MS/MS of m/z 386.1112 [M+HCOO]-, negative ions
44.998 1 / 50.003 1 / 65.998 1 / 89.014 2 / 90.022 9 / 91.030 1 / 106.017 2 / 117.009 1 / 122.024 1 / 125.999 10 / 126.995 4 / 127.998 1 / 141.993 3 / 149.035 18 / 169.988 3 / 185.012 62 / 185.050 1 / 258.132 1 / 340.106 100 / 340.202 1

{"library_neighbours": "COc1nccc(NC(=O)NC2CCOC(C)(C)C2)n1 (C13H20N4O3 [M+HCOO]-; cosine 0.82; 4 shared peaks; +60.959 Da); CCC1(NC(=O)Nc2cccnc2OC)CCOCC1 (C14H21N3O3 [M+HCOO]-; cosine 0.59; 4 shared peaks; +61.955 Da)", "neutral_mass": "341.1142", "formula": "C15H20ClN3O4", "precursor_ion": "C16H21ClN3O6-", "fragments": "340.106 C15H19ClN3O4-; 185.012 C7H6ClN2O2-; 169.988 C6H3ClN2O2-; 149.035 C7H5N2O2-; 141.993 C5H3ClN2O-; 125.999 C5H3ClN2-; 90.022 C5H2N2-", "smiles": "COC(=O)c1ncc(NC(=O)NCC2CCCC(C)O2)cc1Cl", "instrument": "Orbitrap ID-X", "collision_energy": "merged NCE 15/20/60"}
